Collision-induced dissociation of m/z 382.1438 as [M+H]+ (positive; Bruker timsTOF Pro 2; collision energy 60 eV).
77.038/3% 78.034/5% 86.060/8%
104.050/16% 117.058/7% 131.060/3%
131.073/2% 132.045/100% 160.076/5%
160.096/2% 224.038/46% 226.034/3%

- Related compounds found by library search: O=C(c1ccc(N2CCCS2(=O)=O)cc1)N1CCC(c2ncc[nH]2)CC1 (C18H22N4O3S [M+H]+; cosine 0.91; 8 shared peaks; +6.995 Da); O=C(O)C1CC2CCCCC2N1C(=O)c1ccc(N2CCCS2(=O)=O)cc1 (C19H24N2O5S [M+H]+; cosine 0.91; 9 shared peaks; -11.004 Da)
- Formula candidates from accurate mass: C9H23Cl2F2N9O (-1.4 ppm), C17H23N3O5S (+1.8 ppm), C15H17F6N5 (-6.0 ppm), C14H19N7O6 (-8.3 ppm); 109 CHNOPSFCl formulas within 10 ppm
- Predicted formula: C17H23N3O5S
- Fragment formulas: 224.038 C10H10NO3S+; 132.045 C8H6NO+; 117.058 C8H7N+; 104.050 C7H6N+; 86.060 C4H8NO+
- Motif-indicating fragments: 77.038 = phenyl
- What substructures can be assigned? amide, aniline nitrogen, sulfonamide, benzene ring
- Identified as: 2-({1-[4-(1,1-dioxo-1lambda6,2-thiazolidin-2-yl)benzoyl]azetidin-3-yl}oxy)-N,N-dimethylacetamide
- Which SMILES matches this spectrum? CN(C)C(=O)COC1CN(C(=O)c2ccc(N3CCCS3(=O)=O)cc2)C1
